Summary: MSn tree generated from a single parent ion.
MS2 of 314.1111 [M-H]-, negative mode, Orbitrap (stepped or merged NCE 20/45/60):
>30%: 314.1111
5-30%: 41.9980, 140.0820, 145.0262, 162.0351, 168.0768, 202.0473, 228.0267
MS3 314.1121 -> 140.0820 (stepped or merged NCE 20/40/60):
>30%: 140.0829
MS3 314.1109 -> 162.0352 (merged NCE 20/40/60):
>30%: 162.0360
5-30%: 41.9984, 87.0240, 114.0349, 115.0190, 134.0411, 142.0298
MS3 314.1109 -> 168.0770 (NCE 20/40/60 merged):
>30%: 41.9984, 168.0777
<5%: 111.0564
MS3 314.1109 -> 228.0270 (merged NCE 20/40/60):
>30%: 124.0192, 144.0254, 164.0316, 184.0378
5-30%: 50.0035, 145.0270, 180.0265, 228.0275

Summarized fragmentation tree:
C14H15F3N3O2- -(C7H5F3)-> C7H10N3O2-
{"formula": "C14H16F3N3O2", "smiles": "O=C(CNC(=O)c1cccc(C(F)(F)F)c1)NC1CCNC1"}
